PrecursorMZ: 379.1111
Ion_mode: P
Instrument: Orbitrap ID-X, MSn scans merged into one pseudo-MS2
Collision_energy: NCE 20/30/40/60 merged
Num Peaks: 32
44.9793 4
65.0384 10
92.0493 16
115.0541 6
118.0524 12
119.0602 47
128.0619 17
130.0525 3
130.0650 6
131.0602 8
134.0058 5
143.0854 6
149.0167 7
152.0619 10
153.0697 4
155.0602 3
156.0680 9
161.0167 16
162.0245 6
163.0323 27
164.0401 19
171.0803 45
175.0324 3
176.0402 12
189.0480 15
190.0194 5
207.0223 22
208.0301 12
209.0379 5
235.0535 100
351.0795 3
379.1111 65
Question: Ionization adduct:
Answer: [M+H]+
Question: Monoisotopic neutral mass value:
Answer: 378.1038
Question: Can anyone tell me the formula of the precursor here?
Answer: C21H19N2O3S+
Question: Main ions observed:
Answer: 235.0535 C11H11N2O2S+, 207.0223 C9H7N2O2S+, 171.0803 C12H11O+, 164.0401 C8H8N2S+, 163.0323 C8H7N2S+, 161.0167 C8H5N2S+, 128.0619 C10H8+, 119.0602 C7H7N2+
Question: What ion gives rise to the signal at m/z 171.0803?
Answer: C12H11O+
Question: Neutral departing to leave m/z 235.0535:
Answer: C10H8O
Question: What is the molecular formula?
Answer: C21H18N2O3S
Question: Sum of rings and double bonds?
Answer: 14
Question: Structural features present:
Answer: carboxylic acid, thioether, benzene ring, imidazole
Question: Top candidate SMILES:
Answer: O=C(O)Cn1c(SCCOc2cccc3ccccc23)nc2ccccc21
